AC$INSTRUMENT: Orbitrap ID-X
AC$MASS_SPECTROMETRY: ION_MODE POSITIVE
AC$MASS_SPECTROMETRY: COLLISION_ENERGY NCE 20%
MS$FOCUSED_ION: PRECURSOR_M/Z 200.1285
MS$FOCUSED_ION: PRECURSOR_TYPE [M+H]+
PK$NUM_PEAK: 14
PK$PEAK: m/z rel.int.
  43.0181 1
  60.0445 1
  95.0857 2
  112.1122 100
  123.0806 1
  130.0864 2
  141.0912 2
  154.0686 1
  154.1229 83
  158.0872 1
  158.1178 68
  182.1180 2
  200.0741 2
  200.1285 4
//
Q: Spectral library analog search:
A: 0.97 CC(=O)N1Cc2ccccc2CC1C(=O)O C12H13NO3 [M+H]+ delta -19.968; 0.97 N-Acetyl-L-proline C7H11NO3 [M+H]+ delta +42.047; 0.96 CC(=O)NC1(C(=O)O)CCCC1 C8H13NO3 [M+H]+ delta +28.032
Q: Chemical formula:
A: C10H17NO3
Q: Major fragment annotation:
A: 158.1178 C8H16NO2+, 154.1229 C9H16NO+, 112.1122 C7H14N+
Q: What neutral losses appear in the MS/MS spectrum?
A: C2H2O (ketene) to 158.1178; CH2O2 (formic acid (or H2O + CO)) to 154.1229
Q: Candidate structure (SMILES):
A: C1CCCCCC1(NC(C)=O)C(=O)O
